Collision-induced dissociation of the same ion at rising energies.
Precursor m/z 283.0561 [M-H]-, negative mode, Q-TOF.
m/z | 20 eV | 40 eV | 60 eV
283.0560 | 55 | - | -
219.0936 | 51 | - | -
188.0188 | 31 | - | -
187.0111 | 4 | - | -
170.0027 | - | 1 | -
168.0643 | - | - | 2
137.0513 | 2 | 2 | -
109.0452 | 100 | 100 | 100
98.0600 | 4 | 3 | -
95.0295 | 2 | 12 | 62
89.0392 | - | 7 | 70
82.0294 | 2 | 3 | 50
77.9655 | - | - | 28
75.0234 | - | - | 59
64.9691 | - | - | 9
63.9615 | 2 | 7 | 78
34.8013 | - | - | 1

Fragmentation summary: 188.0188 C7H7FNO2S-; 109.0452 C7H6F-; 95.0295 C6H4F-; 89.0392 C7H5-; 82.0294 C4H4NO-; 77.9655 NO2S-; 75.0234 C6H3-; 63.9615 O2S-. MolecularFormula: C12H13FN2O3S. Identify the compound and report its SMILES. Cc1conc1CS(=O)(=O)NCc1cccc(F)c1. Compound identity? N-[(3-fluorophenyl)methyl]-1-(4-methyl-1,2-oxazol-3-yl)methanesulfonamide.
